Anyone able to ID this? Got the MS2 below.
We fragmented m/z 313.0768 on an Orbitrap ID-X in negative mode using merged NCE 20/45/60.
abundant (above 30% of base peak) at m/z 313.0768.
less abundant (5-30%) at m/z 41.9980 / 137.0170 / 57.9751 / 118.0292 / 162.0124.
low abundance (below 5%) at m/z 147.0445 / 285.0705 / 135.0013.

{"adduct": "[M-H]-", "formula": "C15H14N4O2S", "smiles": "n12ccsc1nc(C)c2C(=O)NN=Cc1cccc(OC)c1"}
